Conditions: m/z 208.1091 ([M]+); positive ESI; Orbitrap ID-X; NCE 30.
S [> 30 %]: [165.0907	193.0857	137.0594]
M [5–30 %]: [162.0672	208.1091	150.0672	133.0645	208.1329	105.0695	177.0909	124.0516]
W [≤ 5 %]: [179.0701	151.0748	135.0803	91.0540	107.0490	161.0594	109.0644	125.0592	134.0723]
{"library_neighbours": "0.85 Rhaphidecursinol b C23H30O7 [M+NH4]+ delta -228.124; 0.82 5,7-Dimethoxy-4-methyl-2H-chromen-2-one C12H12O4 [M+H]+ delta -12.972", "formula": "C12H16O3", "fragments": "193.0857 C11H13O3+; 177.0909 C11H13O2+; 165.0907 C10H13O2+; 162.0672 C10H10O2+; 150.0672 C9H10O2+; 137.0594 C8H9O2+; 133.0645 C9H9O+; 124.0516 C7H8O2+", "class": "Benzenoids > Phenol ethers > Anisoles", "smiles": "CC=Cc1cc(OC)c(OC)cc1OC", "name": "alpha-Asarone", "reported_from": "Acorus calamus, Acorus gramineus and others"}
